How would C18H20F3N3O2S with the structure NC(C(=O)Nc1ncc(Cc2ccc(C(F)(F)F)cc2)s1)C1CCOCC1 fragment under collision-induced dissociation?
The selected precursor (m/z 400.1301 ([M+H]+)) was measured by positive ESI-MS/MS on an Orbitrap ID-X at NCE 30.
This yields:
large (above 30% of base peak): 259.051
medium (5-30%): 97.064, 114.091
small (below 5%): 285.031
